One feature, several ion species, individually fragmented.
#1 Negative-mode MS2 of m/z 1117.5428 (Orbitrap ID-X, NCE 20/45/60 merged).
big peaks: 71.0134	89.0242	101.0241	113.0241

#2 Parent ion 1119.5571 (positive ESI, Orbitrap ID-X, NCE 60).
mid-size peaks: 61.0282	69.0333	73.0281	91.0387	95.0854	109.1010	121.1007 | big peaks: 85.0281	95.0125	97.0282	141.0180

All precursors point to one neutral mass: 1118.5501 from 1117.5428 as [M-H]-; 1118.5498 from 1119.5571 as [M+H]+.
Question: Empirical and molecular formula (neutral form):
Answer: C54H86O24
Question: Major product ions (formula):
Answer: from the [M+H]+ precursor, 141.0180 C6H5O4+, 97.0282 C5H5O2+, 95.0125 C5H3O2+, 91.0387 C3H7O3+, 85.0281 C4H5O2+
Question: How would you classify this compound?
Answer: Prenol lipids / Terpene glycosides
Question: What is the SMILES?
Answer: CC1(C)CCC2(C(=O)OC3OC(CO)C(O)C(O)C3O)CCC3(C)C(=CCC4C5(C)CCC(OC6OC(C(=O)O)C(OC7OC(CO)C(O)C(O)C7O)C(OC7OC(CO)C(O)C(O)C7O)C6O)C(C)(C)C5CCC43C)C2C1
